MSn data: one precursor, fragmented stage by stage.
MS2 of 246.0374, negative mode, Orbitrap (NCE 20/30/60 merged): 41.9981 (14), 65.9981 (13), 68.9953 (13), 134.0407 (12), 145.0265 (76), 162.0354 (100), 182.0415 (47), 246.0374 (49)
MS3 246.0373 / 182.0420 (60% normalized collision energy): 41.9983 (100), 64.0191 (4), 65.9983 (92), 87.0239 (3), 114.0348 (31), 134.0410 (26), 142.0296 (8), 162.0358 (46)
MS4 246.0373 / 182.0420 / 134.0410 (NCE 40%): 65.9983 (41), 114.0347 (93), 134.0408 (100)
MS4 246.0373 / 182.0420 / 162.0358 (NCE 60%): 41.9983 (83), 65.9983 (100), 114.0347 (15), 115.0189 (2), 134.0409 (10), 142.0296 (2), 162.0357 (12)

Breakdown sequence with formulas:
C10H7F3NO3-, minus CHFO2 gives C9H6F2NO-, minus CHFO gives C8H5FN-
C10H7F3NO3-, minus CHFO2 gives C9H6F2NO-, minus FH gives C9H5FNO-
{"adduct": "[M-H]-", "formula": "C10H8F3NO3", "smiles": "O=C(O)CNC(=O)c1ccccc1C(F)(F)F"}
